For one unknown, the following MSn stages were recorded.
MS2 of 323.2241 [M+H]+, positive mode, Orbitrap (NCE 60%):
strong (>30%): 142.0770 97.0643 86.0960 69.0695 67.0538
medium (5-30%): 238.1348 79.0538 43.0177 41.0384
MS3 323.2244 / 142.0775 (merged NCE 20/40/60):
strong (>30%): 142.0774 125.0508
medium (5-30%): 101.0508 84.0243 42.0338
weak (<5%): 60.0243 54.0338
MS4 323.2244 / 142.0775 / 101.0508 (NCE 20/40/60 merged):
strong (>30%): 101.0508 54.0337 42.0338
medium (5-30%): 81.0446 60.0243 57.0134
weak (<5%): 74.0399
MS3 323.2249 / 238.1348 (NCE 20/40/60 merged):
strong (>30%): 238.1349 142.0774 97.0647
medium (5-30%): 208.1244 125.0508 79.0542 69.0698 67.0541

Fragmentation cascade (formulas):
C17H28FN4O+, minus C11H19NO gives C6H9FN3+, minus C2H3N gives C4H6FN2+
C17H28FN4O+, minus C5H11N gives C12H17FN3O+
Formula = C17H27FN4O
Smiles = Cc1nc(C)c(F)c(NCC2(N3CCCCC3)CCOCC2)n1
